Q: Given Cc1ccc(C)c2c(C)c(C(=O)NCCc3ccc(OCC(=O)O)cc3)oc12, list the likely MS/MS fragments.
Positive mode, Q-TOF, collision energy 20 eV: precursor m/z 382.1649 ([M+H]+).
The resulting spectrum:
- Large: 187.076 [C12H11O2+] / 382.166 [C22H24NO5+]
- Medium: 179.071 [C10H11O3+] / 222.077 [C11H12NO4+]
- Small: 133.065 [C9H9O+] / 161.096 [C11H13O+] / 336.161 [C21H22NO3+]
